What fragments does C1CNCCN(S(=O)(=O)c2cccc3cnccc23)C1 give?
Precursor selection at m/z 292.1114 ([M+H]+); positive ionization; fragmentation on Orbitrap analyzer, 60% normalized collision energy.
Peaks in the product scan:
{44.0494, 18} | {56.0493, 9} | {57.0571, 9} | {58.0649, 24} | {68.0492, 36} | {69.0571, 13} | {70.0649, 37} | {85.0758, 17} | {99.0915, 100} | {129.0573, 10} | {146.0602, 21} | {156.0558, 9}
